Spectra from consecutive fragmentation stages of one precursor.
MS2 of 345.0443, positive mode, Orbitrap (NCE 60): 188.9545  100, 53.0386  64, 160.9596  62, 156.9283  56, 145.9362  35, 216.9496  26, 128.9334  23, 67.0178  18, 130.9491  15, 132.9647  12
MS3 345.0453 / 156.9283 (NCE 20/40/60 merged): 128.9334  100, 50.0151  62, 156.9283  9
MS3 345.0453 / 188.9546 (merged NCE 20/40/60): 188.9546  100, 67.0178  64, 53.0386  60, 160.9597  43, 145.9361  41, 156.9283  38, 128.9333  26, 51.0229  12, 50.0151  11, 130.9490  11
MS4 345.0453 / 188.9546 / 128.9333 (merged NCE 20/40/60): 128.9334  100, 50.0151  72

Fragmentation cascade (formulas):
C13H18BrN2O4+, minus C8H16N2O3 gives C5H2BrO+
C13H18BrN2O4+, minus C7H12N2O2 gives C6H6BrO2+, minus C2H4O2 gives C4H2Br+
Adduct: [M+H]+
Formula: C13H17BrN2O4
Smiles: o1c(Br)cc(C(=O)OC)c1CN1CCN(C(C)=O)CC1
